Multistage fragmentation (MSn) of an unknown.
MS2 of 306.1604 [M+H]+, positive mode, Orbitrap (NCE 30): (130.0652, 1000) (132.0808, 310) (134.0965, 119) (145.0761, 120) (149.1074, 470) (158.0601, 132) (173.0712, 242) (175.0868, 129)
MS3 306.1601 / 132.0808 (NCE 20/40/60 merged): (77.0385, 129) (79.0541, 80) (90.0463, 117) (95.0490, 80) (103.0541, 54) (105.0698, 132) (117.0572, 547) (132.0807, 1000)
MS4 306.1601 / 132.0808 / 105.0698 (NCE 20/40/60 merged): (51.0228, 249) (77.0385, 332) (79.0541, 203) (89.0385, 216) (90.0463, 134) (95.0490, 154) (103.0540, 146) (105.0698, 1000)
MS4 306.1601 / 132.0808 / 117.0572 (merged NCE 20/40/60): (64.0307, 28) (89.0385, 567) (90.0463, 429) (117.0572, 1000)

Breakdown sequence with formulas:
C19H20N3O+, minus C10H10N2O gives C9H10N+, minus CHN gives C8H9+
C19H20N3O+, minus C10H10N2O gives C9H10N+, minus CH3 gives C8H7N+
Best-fit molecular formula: C19H19N3O. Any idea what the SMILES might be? Cc1ccc(C=NNC(=O)Cc2c[nH]c3ccccc23)c(C)c1.
